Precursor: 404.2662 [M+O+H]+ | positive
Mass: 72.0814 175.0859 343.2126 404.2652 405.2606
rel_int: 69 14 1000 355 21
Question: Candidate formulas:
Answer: C13H35ClFN9O (+0.8 ppm), C21H33N5O2 (+1.5 ppm), C19H38N3O3P (-2.8 ppm), C19H32F3N5 (+7.8 ppm); 20 CHNOPSFCl formulas within 10 ppm
Question: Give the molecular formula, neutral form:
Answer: C21H33N5O2
Question: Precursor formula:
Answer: C21H34N5O3+
Question: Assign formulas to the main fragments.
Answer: 343.2126 C19H27N4O2+, 72.0814 C4H10N+
Question: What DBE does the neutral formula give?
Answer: 8
Question: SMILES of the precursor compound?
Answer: CN(C)CCN1CCC(CNC(=O)C2CCCN2C(=O)c2ccccn2)CC1
Question: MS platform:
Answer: Bruker timsTOF Pro 2
Question: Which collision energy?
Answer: 20 eV
Question: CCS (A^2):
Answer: 196.5
